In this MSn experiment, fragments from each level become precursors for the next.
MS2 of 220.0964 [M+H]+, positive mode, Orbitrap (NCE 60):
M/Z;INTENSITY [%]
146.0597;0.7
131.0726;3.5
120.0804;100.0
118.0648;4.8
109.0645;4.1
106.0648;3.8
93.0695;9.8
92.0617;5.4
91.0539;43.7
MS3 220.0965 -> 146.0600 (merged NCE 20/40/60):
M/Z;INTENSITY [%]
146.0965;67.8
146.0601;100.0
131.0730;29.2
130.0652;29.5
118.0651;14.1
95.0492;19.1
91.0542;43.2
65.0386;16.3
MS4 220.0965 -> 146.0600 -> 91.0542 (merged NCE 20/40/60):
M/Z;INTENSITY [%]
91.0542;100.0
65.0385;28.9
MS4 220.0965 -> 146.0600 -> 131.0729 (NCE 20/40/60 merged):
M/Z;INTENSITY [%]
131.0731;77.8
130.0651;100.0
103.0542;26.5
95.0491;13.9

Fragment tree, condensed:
C12H14NO3+ -(C3H6O2)-> C9H8NO+ -(C2HNO)-> C7H7+
{"formula": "C12H13NO3", "smiles": "Cc1ccccc1N1CC(C(=O)O)CC1=O"}
